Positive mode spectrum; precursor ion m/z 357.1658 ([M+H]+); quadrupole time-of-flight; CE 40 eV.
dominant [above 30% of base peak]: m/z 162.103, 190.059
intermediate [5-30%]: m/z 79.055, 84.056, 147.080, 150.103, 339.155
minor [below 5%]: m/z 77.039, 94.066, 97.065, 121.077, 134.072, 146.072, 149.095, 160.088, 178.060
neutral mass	356.1572
precursor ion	C15H20F3N6O+
fragments	190.059 C7H7F3N3+; 150.103 C8H12N3+; 84.056 C3H6N3+
formula	C15H19F3N6O
rdbe	8
groups	alcohol; aniline nitrogen; pyrimidine; trifluoromethyl
smiles	Cc1cc(C(F)(F)F)nc(NCC2CC(c3nncn3C)CC2O)n1
